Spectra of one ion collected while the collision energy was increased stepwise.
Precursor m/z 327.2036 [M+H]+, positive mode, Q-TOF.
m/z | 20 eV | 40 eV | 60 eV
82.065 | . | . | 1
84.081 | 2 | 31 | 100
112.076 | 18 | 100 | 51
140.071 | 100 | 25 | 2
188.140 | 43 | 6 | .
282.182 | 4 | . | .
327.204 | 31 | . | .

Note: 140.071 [C7H10NO2+] is the top peak at low CE, replaced by 84.081 [C5H10N+] once the energy is high.
Formula	C15H26N4O4
Name	2-[methyl({4-[2-(2-oxopiperidin-1-yl)acetyl]morpholin-2-yl}methyl)amino]acetamide
Smiles	CN(CC(N)=O)CC1CN(C(=O)CN2CCCCC2=O)CCO1
